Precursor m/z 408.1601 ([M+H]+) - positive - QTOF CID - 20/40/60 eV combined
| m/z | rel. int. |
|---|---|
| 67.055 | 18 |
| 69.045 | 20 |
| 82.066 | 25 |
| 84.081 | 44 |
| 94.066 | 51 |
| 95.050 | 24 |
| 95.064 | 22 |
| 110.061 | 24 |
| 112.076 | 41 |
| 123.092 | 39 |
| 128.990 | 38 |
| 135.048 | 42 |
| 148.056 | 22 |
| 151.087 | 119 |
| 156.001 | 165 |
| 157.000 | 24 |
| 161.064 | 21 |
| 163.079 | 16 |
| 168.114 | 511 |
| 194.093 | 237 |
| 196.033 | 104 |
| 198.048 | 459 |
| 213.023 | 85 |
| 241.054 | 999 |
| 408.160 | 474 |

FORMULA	C19H23ClFN5O2
FRAGMENTS	241.054 C11H11ClFN2O+, 198.048 C10H10ClFN+, 168.114 C8H14N3O+
SMILES	Cc1noc(C2CCN(C(=O)NC3CCN(c4ccc(Cl)c(F)c4)C3)CC2)n1
